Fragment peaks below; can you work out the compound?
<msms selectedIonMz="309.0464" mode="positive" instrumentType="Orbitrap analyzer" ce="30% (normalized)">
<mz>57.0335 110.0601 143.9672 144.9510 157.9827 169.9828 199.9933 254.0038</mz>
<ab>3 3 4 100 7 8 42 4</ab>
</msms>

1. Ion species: [M+H]+
2. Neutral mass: 308.0386
3. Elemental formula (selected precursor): C14H14ClN2O2S+
4. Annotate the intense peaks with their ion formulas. 199.9933 C8H7ClNOS+, 169.9828 C7H5ClNS+, 144.9510 C5H2ClOS+
5. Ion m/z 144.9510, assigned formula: C5H2ClOS+
6. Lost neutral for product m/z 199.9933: C6H7NO
7. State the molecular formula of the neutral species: C14H13ClN2O2S
8. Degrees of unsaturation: 9
9. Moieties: amide, pyridine, thiophene, aryl chloride
10. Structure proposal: Cc1cc(OC2CN(C(=O)c3ccc(Cl)s3)C2)ccn1
11. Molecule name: 4-{[1-(5-chlorothiophene-2-carbonyl)azetidin-3-yl]oxy}-2-methylpyridine
